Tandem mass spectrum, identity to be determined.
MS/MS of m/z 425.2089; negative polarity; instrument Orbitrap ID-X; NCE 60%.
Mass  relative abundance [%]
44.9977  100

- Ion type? [M+HCOO]-
- How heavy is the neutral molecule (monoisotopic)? 380.2100
- Composition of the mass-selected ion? C24H29N2O5-
- Suggest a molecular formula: C23H28N2O3
- Count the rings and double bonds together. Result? 11
- functional_groups: amide, benzene ring, piperidine
- What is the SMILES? CC(C)c1cccc(OC(C(=O)N2CCC(C(N)=O)CC2)c2ccccc2)c1
